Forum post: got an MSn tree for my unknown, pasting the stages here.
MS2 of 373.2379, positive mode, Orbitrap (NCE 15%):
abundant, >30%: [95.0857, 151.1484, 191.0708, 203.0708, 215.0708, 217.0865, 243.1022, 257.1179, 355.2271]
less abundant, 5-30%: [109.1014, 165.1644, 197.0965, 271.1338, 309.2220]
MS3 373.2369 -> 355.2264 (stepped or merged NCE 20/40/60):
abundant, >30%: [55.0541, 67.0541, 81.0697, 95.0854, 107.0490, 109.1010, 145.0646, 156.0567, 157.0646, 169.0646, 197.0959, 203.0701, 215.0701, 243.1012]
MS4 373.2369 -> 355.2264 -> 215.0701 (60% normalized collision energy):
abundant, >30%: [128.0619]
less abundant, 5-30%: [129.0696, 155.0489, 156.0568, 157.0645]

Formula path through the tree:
C23H33O4+ -(H2O)-> C23H31O3+ -(C10H20)-> C13H11O3+
Adduct: [M+H-H2O]+
Formula: C23H34O5
Class: Benzene and substituted derivatives / Phenoxyacetic acid derivatives
Smiles: CCCCCC(O)CCC1C(O)CC2Cc3c(cccc3OCC(=O)O)CC21
Name: Treprostinil
